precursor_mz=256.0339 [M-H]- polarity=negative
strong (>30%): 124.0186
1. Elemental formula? C10H6F3N3O2
2. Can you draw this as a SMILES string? O=C(O)c1cn(-c2cccc(C(F)(F)F)c2)nn1
3. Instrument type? Orbitrap ID-X
4. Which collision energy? NCE 60
